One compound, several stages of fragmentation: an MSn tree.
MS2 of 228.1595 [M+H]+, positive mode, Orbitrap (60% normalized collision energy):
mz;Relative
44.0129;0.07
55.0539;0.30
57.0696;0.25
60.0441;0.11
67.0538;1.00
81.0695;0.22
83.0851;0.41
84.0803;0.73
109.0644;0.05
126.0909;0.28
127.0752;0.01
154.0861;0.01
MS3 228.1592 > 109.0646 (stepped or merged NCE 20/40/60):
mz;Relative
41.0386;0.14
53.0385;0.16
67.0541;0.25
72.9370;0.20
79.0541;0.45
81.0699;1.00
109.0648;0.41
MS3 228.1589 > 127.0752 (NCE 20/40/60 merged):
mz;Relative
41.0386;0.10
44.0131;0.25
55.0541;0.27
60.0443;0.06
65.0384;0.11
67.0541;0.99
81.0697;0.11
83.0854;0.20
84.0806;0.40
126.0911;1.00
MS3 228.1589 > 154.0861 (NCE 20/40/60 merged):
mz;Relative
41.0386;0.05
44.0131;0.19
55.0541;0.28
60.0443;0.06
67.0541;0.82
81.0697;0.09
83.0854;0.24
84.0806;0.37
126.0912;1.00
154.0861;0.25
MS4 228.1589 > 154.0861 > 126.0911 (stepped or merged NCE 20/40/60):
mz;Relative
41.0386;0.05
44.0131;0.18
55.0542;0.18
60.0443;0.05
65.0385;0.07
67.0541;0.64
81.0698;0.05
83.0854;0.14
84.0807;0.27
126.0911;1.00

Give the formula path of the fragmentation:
C12H22NO3+ -(C5H13NO2)-> C7H9O+
C12H22NO3+ -(C5H11NO)-> C7H11O2+
C12H22NO3+ -(C4H10O)-> C8H12NO2+ -(CO)-> C7H12NO+
Formula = C12H21NO3
Smiles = CC(C)(C)NC(=O)CC1(C(=O)O)CCCC1
Name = 1-[(tert-butylcarbamoyl)methyl]cyclopentane-1-carboxylic acid
